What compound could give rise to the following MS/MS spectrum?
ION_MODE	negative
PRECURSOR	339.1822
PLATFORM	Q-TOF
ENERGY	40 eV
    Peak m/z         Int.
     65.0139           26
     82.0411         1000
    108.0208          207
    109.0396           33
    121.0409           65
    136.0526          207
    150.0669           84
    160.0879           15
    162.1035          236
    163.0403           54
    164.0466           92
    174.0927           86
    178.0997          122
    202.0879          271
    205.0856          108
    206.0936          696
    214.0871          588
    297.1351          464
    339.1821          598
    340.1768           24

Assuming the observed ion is [M-H]-, M is 339.1822 + 1.0073 = 340.1895 Da.
Mass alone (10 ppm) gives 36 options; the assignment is C19H24N4O2, error -1.3 ppm, RDBE 10.
So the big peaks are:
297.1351 C16H17N4O2-, loss of propene (C3H6)
214.0871 C13H12NO2-, loss of C6H11N3
206.0936 C10H12N3O2-, loss of C9H11N
202.0879 C12H12NO2-, loss of C7H11N3
178.0997 C9H12N3O-, loss of C10H11NO
162.1035 C9H12N3-, loss of C10H11NO2
136.0526 C6H6N3O-, loss of C13H17NO
108.0208 C4H2N3O-, loss of C15H21NO
82.0411 C3H4N3-, loss of C16H19NO2
The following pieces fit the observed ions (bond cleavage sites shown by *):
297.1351 *n1nccc1NC(=O)C1CC(=O)N(Cc2ccc(C)cc2)C1
214.0871 *C(=O)C1CC(=O)N(Cc2ccc(C)cc2)C1
206.0936 *C(=O)CC(*)C(=O)Nc1ccnn1C(C)C
202.0879 *C(=O)C1CC(=O)N(Cc2ccc(*)cc2)C1
It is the C19H24N4O2 compound drawn as Cc1ccc(CN2CC(C(=O)Nc3ccnn3C(C)C)CC2=O)cc1.
